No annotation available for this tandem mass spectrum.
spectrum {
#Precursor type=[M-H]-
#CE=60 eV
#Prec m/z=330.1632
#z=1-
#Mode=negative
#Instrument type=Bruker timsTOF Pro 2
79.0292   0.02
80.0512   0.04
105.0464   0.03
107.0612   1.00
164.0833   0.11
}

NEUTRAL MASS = 331.1696
FORMULA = C18H22FN3O2
GROUPS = amide; benzene ring; pyrazole; aryl fluoride
SMILES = CC1Cc2c(C(=O)N(C)CCc3ccc(F)cc3)n[nH]c2C(C)O1
